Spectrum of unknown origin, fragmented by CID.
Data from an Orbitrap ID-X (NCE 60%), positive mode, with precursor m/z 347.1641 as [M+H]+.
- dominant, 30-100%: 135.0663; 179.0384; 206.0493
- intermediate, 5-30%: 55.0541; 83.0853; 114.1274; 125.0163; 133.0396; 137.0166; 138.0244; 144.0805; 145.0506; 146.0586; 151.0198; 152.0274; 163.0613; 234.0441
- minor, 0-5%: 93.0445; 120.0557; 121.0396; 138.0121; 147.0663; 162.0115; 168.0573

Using [M+H]+, the arithmetic 347.1641 - 1.0073 gives 346.1568 Da for M.
31 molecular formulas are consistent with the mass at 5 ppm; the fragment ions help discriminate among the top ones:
C13H20F2N6O3 +0.9 ppm, 82%
C16H22N6OS -2.2 ppm, 99%
C10H21F3N6O4 -2.4 ppm, 68%
Highest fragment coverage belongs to C16H22N6OS, which deviates by -2.2 ppm and has RDBE 9.
Which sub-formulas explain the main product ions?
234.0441 C9H8N5OS+, loss of C7H15N
206.0493 C8H8N5S+, loss of C8H15NO
179.0384 C7H7N4S+, loss of C9H16N2O
120.0557 C6H6N3+, loss of C10H17N3OS
114.1274 C7H16N+, loss of C9H7N5OS
83.0853 C6H11+, loss of C10H12N6OS
55.0541 C4H7+, loss of C12H16N6OS
Each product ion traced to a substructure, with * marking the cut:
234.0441 *C(c1cnn(C)c1)c1sc2ncnn2c1O
120.0557 *C(c1cnn(C)c1)N(*)C
114.1274 *N(C)C1CCCCC1
83.0853 *C1CCCCC1
On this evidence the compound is 5-[[cyclohexyl(methyl)amino](1-methyl-1H-pyrazol-4-yl)methyl][1,3]thiazolo[3,2-b][1,2,4]triazol-6-ol (C16H22N6OS), SMILES CN(C1CCCCC1)C(c1cnn(C)c1)c1sc2ncnn2c1O.
